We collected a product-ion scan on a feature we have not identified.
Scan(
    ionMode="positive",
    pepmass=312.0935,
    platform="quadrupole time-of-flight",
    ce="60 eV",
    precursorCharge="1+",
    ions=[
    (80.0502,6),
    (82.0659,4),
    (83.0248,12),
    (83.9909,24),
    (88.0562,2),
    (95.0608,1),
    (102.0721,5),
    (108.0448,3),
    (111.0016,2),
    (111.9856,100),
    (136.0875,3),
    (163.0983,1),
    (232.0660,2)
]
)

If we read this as [M+H]+, the neutral should be 312.0935 - 1.0073 = 311.0862 Da.
Of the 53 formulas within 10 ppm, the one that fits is C12H14FN5O2S (+3.2 ppm, RDBE 8).
Candidate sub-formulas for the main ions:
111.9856 C4H2NOS+, loss of C8H13FN4O
108.0448 C6H6NO+, loss of C6H9FN4OS
102.0721 C5H9FN+, loss of C7H6N4O2S
82.0659 C5H8N+, loss of C7H7FN4O2S
Bond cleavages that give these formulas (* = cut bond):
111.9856 *C(=O)c1cscn1
102.0721 *CC1CC(F)CN1*
Confirmed: Cc1nnc(N2CC(F)CC2CNC(=O)c2cscn2)o1 (C12H14FN5O2S).
